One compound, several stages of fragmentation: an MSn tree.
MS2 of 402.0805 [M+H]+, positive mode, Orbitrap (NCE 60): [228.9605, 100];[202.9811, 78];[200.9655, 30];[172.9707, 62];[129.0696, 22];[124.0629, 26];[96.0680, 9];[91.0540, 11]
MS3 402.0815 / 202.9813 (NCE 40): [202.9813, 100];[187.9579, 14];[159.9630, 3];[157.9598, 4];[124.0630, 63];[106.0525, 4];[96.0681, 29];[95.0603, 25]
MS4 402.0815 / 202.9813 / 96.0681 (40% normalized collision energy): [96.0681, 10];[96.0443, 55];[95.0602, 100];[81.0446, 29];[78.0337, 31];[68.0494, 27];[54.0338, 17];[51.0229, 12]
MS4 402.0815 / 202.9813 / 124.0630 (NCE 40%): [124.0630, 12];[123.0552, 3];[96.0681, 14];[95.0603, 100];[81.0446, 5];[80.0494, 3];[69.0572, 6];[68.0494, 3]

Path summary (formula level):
C19H21BrN3O2+, minus C13H13NO gives C6H8BrN2O+, minus CBrO gives C5H8N2+
C19H21BrN3O2+, minus C13H13NO gives C6H8BrN2O+, minus Br gives C6H8N2O+
FORMULA	C19H20BrN3O2
SMILES	Cn1cc(Br)cc(NC(=O)N2CC3(CCC3)C2c2ccccc2)c1=O
